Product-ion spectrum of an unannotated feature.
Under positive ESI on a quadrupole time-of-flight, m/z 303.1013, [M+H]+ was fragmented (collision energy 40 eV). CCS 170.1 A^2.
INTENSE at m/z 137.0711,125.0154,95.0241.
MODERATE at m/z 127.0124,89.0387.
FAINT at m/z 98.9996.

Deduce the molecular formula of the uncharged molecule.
C15H15ClN4O
Annotated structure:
CCCn1cc(-c2nc(Cc3ccccc3Cl)no2)cn1
